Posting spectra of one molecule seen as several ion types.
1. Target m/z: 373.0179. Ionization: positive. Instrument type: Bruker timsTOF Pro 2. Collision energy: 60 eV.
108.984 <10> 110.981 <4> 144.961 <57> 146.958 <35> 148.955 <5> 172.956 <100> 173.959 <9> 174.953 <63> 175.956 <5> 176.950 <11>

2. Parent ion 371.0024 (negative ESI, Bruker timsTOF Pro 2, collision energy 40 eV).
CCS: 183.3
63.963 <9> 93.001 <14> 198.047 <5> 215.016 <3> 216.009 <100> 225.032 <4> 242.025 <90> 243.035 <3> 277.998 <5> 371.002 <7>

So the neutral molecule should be 372.0106 from 373.0179 as [M+H]+, 372.0097 from 371.0024 as [M-H]-.
- What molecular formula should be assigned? C15H14Cl2N2O3S
- What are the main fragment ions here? from the [M-H]- precursor, 198.047 C8H10N2O2S-, 93.001 C2H5O2S-, 63.963 O2S-
- Name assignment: 2,4-dichloro-N-(4-ethanesulfonamidophenyl)benzamide
- Structure, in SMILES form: CCS(=O)(=O)Nc1ccc(NC(=O)c2ccc(Cl)cc2Cl)cc1
